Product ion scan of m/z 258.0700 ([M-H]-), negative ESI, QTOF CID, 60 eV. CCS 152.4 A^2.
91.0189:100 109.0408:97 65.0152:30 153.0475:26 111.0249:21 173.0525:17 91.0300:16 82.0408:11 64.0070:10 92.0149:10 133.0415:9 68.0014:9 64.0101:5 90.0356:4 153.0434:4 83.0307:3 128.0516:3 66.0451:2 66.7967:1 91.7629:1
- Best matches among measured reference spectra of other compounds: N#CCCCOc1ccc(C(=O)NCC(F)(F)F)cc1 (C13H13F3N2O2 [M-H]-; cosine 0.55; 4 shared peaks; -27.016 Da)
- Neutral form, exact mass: 259.0768
- Anyone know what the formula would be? C10H11F2N3O3
- Parent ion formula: C10H10F2N3O3-
- Fragment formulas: 111.0249 C6H4FO-; 109.0408 C5H5N2O-; 91.0189 C6H3O-; 82.0408 C3H4N3-; 64.0070 C3N2-
- Proposed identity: 3-[2-(3,3-difluorocyclobutyl)acetamido]-1H-pyrazole-5-carboxylic acid
- SMILES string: O=C(CC1CC(F)(F)C1)Nc1cc(C(=O)O)[nH]n1
